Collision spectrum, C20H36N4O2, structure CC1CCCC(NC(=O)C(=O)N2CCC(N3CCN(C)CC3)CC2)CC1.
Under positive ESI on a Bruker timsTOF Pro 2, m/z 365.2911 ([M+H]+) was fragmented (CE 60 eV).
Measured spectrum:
  Peak m/z     height
    67.054         29
    69.070         47
    70.065         13
    82.029         13
    82.065         20
    84.081        100
    92.049          6
    98.084         22
    99.092         13
   101.035          8
   101.108         66
   110.060         61
   111.117          6
   113.108          5
   127.086          5
   139.123         11
